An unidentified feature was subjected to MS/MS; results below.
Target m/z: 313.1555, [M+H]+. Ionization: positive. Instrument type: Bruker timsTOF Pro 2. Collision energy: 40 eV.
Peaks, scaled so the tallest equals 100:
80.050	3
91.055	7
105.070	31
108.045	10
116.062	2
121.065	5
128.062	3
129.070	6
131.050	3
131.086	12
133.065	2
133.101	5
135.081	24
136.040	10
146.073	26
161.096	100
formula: C18H20N2O3
smiles: COc1ccc2c(c1)CCCN(C(=O)c1ncoc1C1CC1)C2
